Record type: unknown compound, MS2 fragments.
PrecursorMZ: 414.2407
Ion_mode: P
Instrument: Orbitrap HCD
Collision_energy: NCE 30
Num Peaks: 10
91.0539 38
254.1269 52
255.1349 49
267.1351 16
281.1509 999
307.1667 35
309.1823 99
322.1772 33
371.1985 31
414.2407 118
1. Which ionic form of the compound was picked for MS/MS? [M+H]+
2. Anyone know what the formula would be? C24H27N7
3. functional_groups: tertiary amine, aniline nitrogen, benzene ring, piperazine, pyrazole, pyrimidine
4. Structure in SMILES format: Cc1ccc(Nc2nc(N3CCN(Cc4ccccc4)CC3)nc3c2cnn3C)cc1
